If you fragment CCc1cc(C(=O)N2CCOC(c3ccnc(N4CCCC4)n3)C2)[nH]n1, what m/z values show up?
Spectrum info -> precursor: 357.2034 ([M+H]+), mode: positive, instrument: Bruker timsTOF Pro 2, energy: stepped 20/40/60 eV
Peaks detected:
BEGIN PEAKS
122.0721, 0.21
123.0562, 0.51
164.1192, 0.08
166.0983, 0.35
192.1142, 0.11
235.1558, 0.09
286.1666, 0.04
357.2044, 1.00
END PEAKS
Ion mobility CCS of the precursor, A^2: 183.1
